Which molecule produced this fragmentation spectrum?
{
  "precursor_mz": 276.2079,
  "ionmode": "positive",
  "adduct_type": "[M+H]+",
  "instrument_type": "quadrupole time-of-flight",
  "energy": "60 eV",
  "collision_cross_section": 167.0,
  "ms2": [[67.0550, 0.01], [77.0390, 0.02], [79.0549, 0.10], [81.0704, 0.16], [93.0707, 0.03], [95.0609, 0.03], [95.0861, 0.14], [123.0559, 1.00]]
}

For [M+H]+ the neutral molecule weighs 276.2079 - 1.0073 = 275.2006.
Even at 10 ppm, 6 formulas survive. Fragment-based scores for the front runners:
C13H26FN3O2 -1.0 ppm, 97%
C14H30NO2P -2.9 ppm, 90%
C16H25N3O +3.1 ppm, 100%
C15H30ClNO -3.5 ppm, 67%
Fragments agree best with C16H25N3O, which has 6 rings plus double bonds and a +3.1 ppm error.
Interpreting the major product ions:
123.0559 C6H7N2O+, loss of C10H19N
95.0861 C7H11+, loss of C9H15N3O
81.0704 C6H9+, loss of C10H17N3O
79.0549 C6H7+, loss of C10H19N3O
Parts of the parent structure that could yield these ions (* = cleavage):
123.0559 *C(=O)c1n[nH]c(C)c1C
95.0861 *CCC1(*)CCCC1
81.0704 *CC1(*)CCCC1
79.0549 *CC1(*)CCCC1
Name: 4,5-dimethyl-N-{spiro[4.5]decan-6-yl}-1H-pyrazole-3-carboxamide; Formula: C16H25N3O; SMILES: Cc1[nH]nc(C(=O)NC2CCCCC23CCCC3)c1C
WARNING: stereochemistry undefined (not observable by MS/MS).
